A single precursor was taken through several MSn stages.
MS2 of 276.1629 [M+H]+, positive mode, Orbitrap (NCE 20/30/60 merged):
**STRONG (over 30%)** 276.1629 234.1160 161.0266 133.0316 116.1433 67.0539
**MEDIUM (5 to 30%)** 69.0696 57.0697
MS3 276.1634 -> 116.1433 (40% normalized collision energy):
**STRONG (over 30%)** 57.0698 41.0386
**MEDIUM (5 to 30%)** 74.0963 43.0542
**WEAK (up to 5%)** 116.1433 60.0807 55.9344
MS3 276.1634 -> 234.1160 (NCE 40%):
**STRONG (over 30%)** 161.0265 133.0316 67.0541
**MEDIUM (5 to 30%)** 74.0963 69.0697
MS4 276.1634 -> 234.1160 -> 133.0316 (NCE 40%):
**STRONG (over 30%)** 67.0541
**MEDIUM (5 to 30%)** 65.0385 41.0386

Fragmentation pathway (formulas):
C13H26NO3S+ -(C6H8O3S)-> C7H18N+
C13H26NO3S+ -(C3H6)-> C10H20NO3S+ -(C5H11NO)-> C5H9O2S+
formula: C13H25NO3S
smiles: CC(C)CN(C(=O)C1CCS(=O)(=O)CC1)C(C)C
